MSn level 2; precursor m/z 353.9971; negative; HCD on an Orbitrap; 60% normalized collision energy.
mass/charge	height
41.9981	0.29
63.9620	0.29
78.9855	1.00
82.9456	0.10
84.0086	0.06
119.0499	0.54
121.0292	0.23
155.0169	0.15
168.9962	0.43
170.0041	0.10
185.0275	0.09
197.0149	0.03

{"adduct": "[M-H]-", "neutral_mass": "355.0048", "precursor_ion": "C12H14Cl2NO5S-", "fragments": "168.9962 C7H5O3S-, 119.0499 C8H7O-, 78.9855 CH3O2S-", "diagnostic_ions": "41.9981 = cyanate", "formula": "C12H15Cl2NO5S", "rdbe": "5", "class": "Benzene and substituted derivatives / Benzenesulfonyl compounds", "groups": "amide; sulfone; alcohol; benzene ring", "smiles": "CS(=O)(=O)c1ccc(C(O)C(CO)NC(=O)C(Cl)Cl)cc1", "name": "thiamphenicol"}
